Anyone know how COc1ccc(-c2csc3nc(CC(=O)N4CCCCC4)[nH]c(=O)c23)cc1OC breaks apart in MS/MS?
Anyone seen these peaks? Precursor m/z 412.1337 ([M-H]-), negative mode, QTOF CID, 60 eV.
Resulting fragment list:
(65.9996, 10), (269.0037, 100) "C13H5N2O3S-", (283.0196, 12) "C14H7N2O3S-", (296.9994, 22), (311.0140, 11) "C15H7N2O4S-", (354.0942, 68) "C18H16N3O3S-"
Collision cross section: 202.5
